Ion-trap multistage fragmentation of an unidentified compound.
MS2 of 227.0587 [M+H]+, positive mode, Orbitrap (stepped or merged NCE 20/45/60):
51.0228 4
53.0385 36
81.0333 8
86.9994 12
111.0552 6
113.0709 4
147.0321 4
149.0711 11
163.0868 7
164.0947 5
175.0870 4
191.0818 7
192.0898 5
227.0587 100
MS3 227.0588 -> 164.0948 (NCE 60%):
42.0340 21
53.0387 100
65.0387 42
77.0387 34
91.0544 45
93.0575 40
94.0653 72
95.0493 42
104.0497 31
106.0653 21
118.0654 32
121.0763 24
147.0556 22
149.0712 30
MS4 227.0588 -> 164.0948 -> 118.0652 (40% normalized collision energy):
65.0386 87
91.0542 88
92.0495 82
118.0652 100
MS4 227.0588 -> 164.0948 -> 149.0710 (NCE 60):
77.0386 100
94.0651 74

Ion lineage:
C10H12ClN2O2+ -(CClO)-> C9H12N2O+ -(CH4NO)-> C8H8N+
C10H12ClN2O2+ -(CClO)-> C9H12N2O+ -(CH3)-> C8H9N2O+
1. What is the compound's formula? C10H11ClN2O2
2. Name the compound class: Organoheterocyclic compounds / Pyrazolopyrazoles
3. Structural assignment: Cc1c(C)n2c(CCl)c(C)c(=O)n2c1=O
4. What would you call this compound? Monochlorobimane
